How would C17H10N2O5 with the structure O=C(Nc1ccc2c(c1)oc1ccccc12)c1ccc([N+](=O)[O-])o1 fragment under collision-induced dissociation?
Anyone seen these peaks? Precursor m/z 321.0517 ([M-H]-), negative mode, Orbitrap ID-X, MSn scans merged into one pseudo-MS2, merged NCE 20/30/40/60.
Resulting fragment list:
m/e	relative abundance [%]	Annotation
321.0504	29	C17H9N2O5-
274.0501	4	C17H8NO3-
182.0608	11	C12H8NO-
112.0036	100	C4H2NO3-
82.0056	5	C4H2O2-
65.0029	40	C4HO-
45.9931	59	NO2-
44.9980	3
41.9983	4	CNO-
